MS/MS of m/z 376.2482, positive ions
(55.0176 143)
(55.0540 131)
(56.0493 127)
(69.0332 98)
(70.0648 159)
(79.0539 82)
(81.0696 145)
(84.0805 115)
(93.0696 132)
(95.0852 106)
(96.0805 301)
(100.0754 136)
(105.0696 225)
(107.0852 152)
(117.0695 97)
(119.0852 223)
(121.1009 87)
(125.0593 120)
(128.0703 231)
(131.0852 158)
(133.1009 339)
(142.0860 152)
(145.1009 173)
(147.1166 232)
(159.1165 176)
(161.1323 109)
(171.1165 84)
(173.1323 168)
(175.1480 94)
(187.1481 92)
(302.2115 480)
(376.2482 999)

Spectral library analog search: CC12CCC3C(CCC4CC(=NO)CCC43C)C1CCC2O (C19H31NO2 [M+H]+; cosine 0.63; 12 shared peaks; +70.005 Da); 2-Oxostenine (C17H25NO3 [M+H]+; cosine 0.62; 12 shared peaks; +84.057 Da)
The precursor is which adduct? [M+H]+
If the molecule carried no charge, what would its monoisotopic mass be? 375.2410
So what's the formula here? C22H33NO4
Give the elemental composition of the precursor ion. C22H34NO4+
Key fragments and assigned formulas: 302.2115 C19H28NO2+; 133.1009 C10H13+; 96.0805 C6H10N+
What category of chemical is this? Alkaloids and derivatives / Stemona alkaloids
Which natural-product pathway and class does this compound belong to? Alkaloids > Ornithine alkaloids > Stemona alkaloids
Output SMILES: CCC1C2CCCCN3C(C4CC(C)C(=O)O4)CC(C4C(C)C(=O)OC14)C23
Producer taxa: Stemona tuberosa, Stemona sessilifolia, Stemona japonica, Stemona phyllantha, among others
Instrument: Orbitrap ID-X
CE: NCE 60
